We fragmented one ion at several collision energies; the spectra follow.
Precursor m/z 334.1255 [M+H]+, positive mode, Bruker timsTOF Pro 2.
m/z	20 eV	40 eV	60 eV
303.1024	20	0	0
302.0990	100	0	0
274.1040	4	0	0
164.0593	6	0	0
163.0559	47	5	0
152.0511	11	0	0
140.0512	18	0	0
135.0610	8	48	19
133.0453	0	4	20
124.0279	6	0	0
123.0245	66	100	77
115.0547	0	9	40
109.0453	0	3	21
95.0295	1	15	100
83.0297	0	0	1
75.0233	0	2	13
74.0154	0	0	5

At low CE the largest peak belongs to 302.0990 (C17H14F2NO2+); by high CE, 95.0295 (C6H4F+) is largest.
1. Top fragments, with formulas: 302.0990 C17H14F2NO2+; 163.0559 C10H8FO+; 152.0511 C8H7FNO+; 140.0512 C7H7FNO+; 135.0610 C9H8F+; 133.0453 C9H6F+; 123.0245 C7H4FO+; 115.0547 C9H7+
2. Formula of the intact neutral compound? C18H17F2NO3
3. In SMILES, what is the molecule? COC(=O)C(CNC(=O)c1ccc(F)cc1)Cc1ccc(F)cc1
